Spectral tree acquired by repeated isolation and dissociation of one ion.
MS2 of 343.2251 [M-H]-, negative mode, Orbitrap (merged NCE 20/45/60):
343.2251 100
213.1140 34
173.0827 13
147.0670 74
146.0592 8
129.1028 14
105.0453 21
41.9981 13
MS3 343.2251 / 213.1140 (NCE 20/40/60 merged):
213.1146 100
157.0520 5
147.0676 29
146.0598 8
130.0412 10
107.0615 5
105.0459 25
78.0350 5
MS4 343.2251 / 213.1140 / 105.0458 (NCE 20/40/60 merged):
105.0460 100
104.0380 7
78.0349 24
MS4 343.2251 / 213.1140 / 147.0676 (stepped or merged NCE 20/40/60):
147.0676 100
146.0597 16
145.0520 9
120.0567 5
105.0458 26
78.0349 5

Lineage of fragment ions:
C18H27N6O-, minus C6H14N2O gives C12H13N4-, minus C6H8N2 gives C6H5N2-
C18H27N6O-, minus C6H14N2O gives C12H13N4-, minus C5H6 gives C7H7N4-
1. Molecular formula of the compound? C18H28N6O
2. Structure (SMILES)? CCN(CC)CC(=O)NCC1CC(Nc2ncnc3cc(C)[nH]c23)C1
